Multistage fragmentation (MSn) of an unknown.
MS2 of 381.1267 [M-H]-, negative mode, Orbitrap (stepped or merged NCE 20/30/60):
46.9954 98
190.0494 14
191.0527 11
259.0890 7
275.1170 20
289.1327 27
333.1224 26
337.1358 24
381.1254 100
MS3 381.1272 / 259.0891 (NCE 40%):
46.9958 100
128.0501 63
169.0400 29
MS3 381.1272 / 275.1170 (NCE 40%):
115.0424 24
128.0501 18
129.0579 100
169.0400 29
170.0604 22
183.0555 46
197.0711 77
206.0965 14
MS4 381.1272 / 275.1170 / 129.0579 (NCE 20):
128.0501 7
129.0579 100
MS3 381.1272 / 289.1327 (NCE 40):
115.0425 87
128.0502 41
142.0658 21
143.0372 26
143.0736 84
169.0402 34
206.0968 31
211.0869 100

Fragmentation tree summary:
C21H21N2O3S-, minus C4H10O2S gives C17H11N2O-
C21H21N2O3S-, minus C3H6O2S gives C18H15N2O-, minus C9H8NO gives C9H7N-
C21H21N2O3S-, minus C2H4O2S gives C19H17N2O-
1. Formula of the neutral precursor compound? C21H22N2O3S
2. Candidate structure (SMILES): CSCCC(NC(=O)c1ccc2ccn(Cc3ccccc3)c2c1)C(=O)O
